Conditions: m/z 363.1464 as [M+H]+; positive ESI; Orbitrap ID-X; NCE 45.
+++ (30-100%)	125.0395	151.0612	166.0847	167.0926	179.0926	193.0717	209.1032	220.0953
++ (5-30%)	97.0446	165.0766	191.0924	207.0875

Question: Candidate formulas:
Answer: C17H19FN4O4 (+0.2 ppm), C10H25ClFN6O3P (-2.0 ppm), C12H29Cl2N4O2P (-3.9 ppm), C10H16F2N10O3 (+4.5 ppm); 48 CHNOPSFCl formulas within 5 ppm
Question: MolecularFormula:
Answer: C17H19FN4O4
Question: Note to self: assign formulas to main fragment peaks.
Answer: 209.1032 C9H13N4O2+; 193.0717 C8H9N4O2+; 166.0847 C7H10N4O+; 151.0612 C6H7N4O+; 125.0395 C7H6FO+
Question: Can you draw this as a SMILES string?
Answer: Cn1ncc(NC(=O)COc2ccc(F)cc2)c(N2CCOCC2)c1=O
